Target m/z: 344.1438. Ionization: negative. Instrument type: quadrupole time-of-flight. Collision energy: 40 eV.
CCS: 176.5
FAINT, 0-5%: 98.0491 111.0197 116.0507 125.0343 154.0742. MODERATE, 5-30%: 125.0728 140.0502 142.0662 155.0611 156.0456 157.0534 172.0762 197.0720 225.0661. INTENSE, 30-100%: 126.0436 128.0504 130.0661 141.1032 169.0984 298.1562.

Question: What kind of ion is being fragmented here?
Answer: [M-H]-
Question: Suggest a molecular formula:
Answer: C18H23N3O2S
Question: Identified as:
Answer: 3-[2-(1H-indol-3-yl)acetyl]-N-methyl-N-(propan-2-yl)-1,3-thiazolidine-4-carboxamide
Question: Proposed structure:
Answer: CC(C)N(C)C(=O)C1CSCN1C(=O)Cc1c[nH]c2ccccc12
